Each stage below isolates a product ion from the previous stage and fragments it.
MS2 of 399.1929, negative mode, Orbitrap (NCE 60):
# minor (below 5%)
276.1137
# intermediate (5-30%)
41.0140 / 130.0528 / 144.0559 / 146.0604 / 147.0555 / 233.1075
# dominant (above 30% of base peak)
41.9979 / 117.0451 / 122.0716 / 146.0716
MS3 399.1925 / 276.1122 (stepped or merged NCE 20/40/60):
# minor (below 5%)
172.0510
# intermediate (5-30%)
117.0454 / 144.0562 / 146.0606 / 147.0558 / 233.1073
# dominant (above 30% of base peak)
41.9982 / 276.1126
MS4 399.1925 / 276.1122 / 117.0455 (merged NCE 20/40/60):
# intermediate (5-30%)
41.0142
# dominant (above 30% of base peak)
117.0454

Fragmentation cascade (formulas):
C23H23N6O-, minus C8H11O gives C15H12N6-, minus C8H7N4 gives C7H5N2-
What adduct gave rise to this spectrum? [M-H]-. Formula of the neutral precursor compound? C23H24N6O. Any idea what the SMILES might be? Cc1cc(C)nc(NC(Cc2ccccc2)C(=O)NCc2nc3ccccc3[nH]2)n1.
